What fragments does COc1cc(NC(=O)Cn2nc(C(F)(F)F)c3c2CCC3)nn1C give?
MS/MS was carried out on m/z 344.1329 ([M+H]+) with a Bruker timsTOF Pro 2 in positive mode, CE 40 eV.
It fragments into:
strong (>30%): 189.064
medium (5-30%): 138.067 128.083 169.058 168.077 140.082 113.061 125.059 154.062 197.053
weak (<5%): 124.052 123.043
Ion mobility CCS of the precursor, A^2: 179.5
